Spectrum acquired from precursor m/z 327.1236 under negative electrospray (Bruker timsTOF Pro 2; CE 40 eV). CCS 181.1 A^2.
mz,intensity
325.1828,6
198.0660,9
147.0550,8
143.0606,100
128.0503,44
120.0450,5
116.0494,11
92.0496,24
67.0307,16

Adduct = [M-H]-
Precursor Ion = C20H15N4O-
Formula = C20H16N4O
Smiles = c1ccc2ncccc2c1C(=O)NCc1ccccc1-n1ccnc1
